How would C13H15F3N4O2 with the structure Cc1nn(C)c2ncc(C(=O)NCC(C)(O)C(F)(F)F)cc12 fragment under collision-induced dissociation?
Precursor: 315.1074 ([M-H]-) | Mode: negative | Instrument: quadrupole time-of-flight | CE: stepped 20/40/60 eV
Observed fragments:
above 30% of base peak: 128.9921; 245.1062 [C12H13N4O2-]
5-30%: 201.0210; 257.1001 [C11H12F3N4-]
